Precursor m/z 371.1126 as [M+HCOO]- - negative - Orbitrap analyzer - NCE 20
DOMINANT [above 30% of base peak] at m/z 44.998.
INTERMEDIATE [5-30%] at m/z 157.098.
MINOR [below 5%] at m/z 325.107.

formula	C14H19ClN4O3
fragments	325.107 C14H18ClN4O3-, 157.098 C7H13N2O2-
name	rac-(3R,4S)-N-[(3-chloropyridin-2-yl)methyl]-3-hydroxy-4-[(methylcarbamoyl)methyl]pyrrolidine-1-carboxamide
smiles	C1C(O)C(CC(=O)NC)CN1C(=O)NCc1ncccc1Cl
